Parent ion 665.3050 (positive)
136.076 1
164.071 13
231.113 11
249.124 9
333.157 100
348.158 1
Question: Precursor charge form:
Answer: [2M+H]+
Question: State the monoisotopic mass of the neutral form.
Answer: 332.1485
Question: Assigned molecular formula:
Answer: C16H20N4O4
Question: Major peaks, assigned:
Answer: 249.124 C13H17N2O3+; 231.113 C13H15N2O2+; 164.071 C9H10NO2+
Question: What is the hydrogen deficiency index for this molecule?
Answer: 9
Question: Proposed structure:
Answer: Cc1noc(C2CC(O)CN2C(=O)c2cc(O)nc(C(C)C)c2)n1
Question: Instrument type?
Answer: Bruker timsTOF Pro 2
Question: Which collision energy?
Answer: 20/40/60 eV combined
Question: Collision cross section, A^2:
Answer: 251.7
